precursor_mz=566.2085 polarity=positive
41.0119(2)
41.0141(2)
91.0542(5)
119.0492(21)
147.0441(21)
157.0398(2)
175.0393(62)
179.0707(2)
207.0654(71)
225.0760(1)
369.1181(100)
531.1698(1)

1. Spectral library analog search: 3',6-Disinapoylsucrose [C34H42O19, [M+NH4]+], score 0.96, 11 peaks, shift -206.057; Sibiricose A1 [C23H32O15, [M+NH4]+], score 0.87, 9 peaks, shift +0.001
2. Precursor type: [M+NH4]+
3. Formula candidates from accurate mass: C23H32O15 (+1.0 ppm), C28H34ClFN2O2S2 (+2.3 ppm), C23H26F2N8O4S (-3.5 ppm); 296 CHNOPSFCl formulas within 5 ppm
4. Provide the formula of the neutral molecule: C23H32O15
5. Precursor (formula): C23H36NO15+
6. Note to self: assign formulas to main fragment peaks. 369.1181 C17H21O9+, 207.0654 C11H11O4+, 175.0393 C10H7O3+, 147.0441 C9H7O2+, 119.0492 C8H7O+
7. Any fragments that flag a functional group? 147.0441 = coumaroyl acylium; 91.0542 = benzyl/tropylium
8. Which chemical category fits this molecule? Phenylpropanoids and polyketides > Cinnamic acids and derivatives > Hydroxycinnamic acids and derivatives
9. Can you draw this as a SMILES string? COc1cc(C=CC(=O)OC2C(O)C(CO)OC2(CO)OC2OC(CO)C(O)C(O)C2O)cc(OC)c1O
10. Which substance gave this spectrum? Sibiricose A6
11. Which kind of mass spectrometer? Orbitrap ID-X
12. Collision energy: stepped or merged NCE 15/20/60
